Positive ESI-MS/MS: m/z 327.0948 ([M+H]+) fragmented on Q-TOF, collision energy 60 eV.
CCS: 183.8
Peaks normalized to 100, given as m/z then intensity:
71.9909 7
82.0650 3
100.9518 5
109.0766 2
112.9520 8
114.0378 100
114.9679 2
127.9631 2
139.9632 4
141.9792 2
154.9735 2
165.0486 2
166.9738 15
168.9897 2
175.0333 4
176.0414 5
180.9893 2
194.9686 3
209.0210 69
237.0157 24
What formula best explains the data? C13H18N4O2S2
Substructure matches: amide; alcohol; primary amine; aniline nitrogen; pyrrolidine; thiophene; thiazole
Output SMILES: NCC(O)CNC(=O)c1cc2sc(N3CCCC3)nc2s1
